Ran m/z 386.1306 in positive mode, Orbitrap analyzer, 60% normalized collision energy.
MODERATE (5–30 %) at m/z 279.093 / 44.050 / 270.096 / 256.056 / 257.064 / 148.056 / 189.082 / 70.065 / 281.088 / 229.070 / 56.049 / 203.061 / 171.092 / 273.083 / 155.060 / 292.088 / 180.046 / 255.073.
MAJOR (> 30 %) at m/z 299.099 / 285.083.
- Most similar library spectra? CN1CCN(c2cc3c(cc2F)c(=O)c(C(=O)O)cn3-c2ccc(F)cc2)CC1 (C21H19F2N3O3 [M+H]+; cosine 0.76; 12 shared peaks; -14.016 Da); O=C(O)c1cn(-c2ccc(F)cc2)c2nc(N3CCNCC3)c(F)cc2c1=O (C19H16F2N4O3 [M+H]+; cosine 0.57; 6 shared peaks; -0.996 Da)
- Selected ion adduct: [M+H]+
- Formulas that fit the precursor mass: C20H17F2N3O3 (-1.2 ppm), C15H26ClF2N3S2 (+2.2 ppm), C15H29ClNO4PS (-2.6 ppm), C15H26ClFNO5P (+3.1 ppm), C26H15N3O (+4.7 ppm); 62 CHNOPSFCl formulas within 5 ppm
- Which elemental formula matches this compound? C20H17F2N3O3
- Elemental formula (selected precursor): C20H18F2N3O3+
- Which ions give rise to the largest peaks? 299.099 C17H13F2N2O+, 285.083 C16H11F2N2O+, 279.093 C17H12FN2O+
- Degrees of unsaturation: 13
- Structural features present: carboxylic acid, secondary amine, aniline nitrogen, benzene ring, pyridine, piperazine, aryl fluoride
- Can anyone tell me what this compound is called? Sarafloxacin
- Annotated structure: O=C(O)c1cn(-c2ccc(F)cc2)c2cc(N3CCNCC3)c(F)cc2c1=O
